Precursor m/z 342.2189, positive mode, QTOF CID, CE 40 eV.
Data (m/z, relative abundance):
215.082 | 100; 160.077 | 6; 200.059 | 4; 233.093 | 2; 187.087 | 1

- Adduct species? [M+H]+
- Neutral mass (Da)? 341.2103
- Product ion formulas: 215.082 C12H11N2O2+; 200.059 C11H8N2O2+
- Proposed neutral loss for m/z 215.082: C8H17N
- Composition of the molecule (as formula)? C20H27N3O2
- Top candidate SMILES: COc1cccc(-c2nc(C(=O)N(C)C3CCCCCC3)c(C)[nH]2)c1
